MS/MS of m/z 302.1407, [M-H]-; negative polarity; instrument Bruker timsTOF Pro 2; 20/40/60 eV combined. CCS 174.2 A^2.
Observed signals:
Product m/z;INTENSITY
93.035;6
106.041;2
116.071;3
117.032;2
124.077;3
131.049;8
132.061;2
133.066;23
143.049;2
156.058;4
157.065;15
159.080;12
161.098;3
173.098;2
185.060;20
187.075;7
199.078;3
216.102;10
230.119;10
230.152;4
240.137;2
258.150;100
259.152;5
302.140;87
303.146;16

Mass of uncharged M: 303.1471. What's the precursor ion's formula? C17H20NO4-. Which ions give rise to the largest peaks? 258.150 C16H20NO2-; 230.119 C14H16NO2-; 216.102 C13H14NO2-; 185.060 C12H9O2-; 159.080 C11H11O-; 157.065 C11H9O-; 133.066 C9H9O-; 131.049 C9H7O-. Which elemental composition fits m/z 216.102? C13H14NO2-. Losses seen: CO2 (carbon dioxide) to 258.150. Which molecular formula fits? C17H21NO4. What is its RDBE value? 8. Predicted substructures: carboxylic acid; amide; benzene ring. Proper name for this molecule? 2-(1-{2,3-dihydrospiro[1-benzopyran-4,1'-cyclopropan]-3'-yl}-N-(propan-2-yl)formamido)acetic acid. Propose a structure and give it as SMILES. CC(C)N(CC(=O)O)C(=O)C1CC12CCOc1ccccc12.
